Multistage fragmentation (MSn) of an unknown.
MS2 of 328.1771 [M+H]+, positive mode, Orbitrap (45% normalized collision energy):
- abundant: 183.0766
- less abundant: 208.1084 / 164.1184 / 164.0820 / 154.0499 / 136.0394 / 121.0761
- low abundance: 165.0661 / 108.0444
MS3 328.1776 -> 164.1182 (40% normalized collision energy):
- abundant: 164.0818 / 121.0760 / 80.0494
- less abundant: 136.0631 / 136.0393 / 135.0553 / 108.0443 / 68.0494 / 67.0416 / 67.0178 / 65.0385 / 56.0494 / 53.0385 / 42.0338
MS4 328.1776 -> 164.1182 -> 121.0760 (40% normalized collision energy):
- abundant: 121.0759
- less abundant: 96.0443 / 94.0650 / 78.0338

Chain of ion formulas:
C17H22N5O2+ -(C8H8N2O2)-> C9H14N3+ -(C2H5N)-> C7H9N2+
Best-fit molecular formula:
C17H21N5O2
Elucidated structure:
Cc1nn(C)c(=O)c(C(=O)N2CCN(c3ccccn3)CC2)c1C
